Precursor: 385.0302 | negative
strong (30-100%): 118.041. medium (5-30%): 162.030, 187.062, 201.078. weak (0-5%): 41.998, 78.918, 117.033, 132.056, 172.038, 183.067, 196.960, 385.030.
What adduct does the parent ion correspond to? [M-H]-. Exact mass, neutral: 386.0378. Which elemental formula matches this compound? C17H15BrN4O2. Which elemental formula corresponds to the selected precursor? C17H14BrN4O2-. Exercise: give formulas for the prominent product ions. 201.078 C10H9N4O-; 187.062 C9H7N4O-; 118.041 C6H4N3-; 117.033 C6H3N3-; 78.918 Br-. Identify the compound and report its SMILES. O=C(c1ccc2[nH]cnc2n1)N1CCOC(c2ccc(Br)cc2)C1. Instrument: Orbitrap ID-X. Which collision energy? NCE 45.
